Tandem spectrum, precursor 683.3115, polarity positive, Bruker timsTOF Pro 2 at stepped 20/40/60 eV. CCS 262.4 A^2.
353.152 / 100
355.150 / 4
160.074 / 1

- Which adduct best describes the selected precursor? [2M+Na]+
- Which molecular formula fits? C15H26N2O4S
- Candidate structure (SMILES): CCC1CCN(S(=O)(=O)N2CC(C(=O)O)C(C3CC3)C2)CC1
